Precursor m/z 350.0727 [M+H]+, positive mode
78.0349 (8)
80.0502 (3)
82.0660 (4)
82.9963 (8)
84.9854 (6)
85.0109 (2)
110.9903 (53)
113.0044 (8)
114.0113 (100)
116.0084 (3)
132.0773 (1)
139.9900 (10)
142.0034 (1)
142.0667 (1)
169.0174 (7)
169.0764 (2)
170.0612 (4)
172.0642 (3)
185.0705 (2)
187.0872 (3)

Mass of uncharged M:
349.0652
Chemical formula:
C16H16ClN3O2S
Major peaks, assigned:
170.0612 C11H8NO+, 169.0174 C7H6ClN2O+, 139.9900 C6H3ClNO+, 113.0044 C5H5OS+, 110.9903 C5H3OS+, 82.9963 C4H3S+, 82.0660 C5H8N+, 78.0349 C5H4N+
Q: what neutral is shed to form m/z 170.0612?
C5H9ClN2OS
Enter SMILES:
O=C(NC1CCN(C(=O)c2ccncc2Cl)CC1)c1ccsc1
Instrument:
Bruker timsTOF Pro 2
Collision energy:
60 eV
CCS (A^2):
185.8
